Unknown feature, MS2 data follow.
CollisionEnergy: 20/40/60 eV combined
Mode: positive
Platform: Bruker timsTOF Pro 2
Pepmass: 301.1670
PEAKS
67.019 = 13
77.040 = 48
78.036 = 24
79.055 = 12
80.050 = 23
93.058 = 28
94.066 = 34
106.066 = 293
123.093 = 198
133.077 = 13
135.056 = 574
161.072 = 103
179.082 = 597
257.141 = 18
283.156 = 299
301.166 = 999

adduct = [M+H]+
formula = C16H20N4O2
smiles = CC1Cc2c(C(=O)NCCc3cccnc3)n[nH]c2C(C)O1
